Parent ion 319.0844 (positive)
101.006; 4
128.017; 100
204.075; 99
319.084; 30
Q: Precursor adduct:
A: [M+H]+
Q: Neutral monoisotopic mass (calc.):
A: 318.0762
Q: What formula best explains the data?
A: C12H13F3N4OS
Q: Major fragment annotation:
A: 204.075 C8H9F3N3+; 128.017 C5H6NOS+
Q: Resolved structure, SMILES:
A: COc1nscc1CN(C)c1nc(C)cc(C(F)(F)F)n1
Q: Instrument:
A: Bruker timsTOF Pro 2
Q: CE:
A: 20 eV
